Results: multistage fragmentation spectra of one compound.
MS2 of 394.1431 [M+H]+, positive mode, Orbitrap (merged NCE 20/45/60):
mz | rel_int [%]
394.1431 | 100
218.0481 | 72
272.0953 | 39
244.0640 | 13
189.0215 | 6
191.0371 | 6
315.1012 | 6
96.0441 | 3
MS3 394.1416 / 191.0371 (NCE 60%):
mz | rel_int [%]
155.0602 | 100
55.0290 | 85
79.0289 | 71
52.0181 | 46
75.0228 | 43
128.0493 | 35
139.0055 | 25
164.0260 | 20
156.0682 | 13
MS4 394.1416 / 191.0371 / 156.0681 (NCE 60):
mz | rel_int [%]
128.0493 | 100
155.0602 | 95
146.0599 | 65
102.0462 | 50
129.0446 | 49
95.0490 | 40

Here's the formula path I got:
C21H21ClN5O+, minus C11H13N3O gives C10H8ClN2+, minus Cl gives C10H8N2+
Formula: C21H20ClN5O
Smiles: O=C(NC1CCN(c2ccc(-c3ccccc3Cl)nn2)CC1)c1ccccn1
